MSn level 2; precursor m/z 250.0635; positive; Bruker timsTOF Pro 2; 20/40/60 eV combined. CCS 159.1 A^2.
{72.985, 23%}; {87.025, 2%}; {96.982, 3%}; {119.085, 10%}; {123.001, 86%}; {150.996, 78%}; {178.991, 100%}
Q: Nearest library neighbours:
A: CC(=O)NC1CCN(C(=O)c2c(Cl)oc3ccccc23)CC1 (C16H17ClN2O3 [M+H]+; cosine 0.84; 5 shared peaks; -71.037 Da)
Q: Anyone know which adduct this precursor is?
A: [M+H-H2O]+
Q: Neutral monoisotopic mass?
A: 267.0662
Q: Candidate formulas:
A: C13H14ClNO3 (+2.1 ppm), C11H13N3O3S (-3.6 ppm), C7H15ClN5O2P (+6.0 ppm), C19H9NO (-6.1 ppm), C8H14FN3O4S (-7.9 ppm); 28 CHNOPSFCl formulas within 10 ppm
Q: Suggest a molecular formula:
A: C13H14ClNO3
Q: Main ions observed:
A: 178.991 C9H4ClO2+, 150.996 C8H4ClO+, 123.001 C7H4Cl+
Q: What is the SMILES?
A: CC(C)(O)CNC(=O)c1ccc(Cl)c2occc12
Q: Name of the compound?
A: 7-chloro-N-(2-hydroxy-2-methylpropyl)-1-benzofuran-4-carboxamide
